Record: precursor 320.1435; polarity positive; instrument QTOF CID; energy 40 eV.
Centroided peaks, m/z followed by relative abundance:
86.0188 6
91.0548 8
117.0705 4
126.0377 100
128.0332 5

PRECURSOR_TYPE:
[M+H]+
Computed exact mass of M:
319.1354
Precursor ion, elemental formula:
C16H22N3O2S+
Fragment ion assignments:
126.0377 C6H8NS+, 117.0705 C9H9+, 91.0548 C7H7+
What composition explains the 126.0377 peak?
C6H8NS+
Neutral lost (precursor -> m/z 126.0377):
C10H14N2O2
Do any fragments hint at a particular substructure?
91.0548 = benzyl/tropylium
Write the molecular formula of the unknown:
C16H21N3O2S
How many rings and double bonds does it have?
8
What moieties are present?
alcohol; urea; benzene ring; thiazole
Best-matching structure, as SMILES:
Cc1nc(CNC(=O)NC(CO)Cc2ccccc2)sc1C
State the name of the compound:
3-[(4,5-dimethyl-1,3-thiazol-2-yl)methyl]-1-(1-hydroxy-3-phenylpropan-2-yl)urea
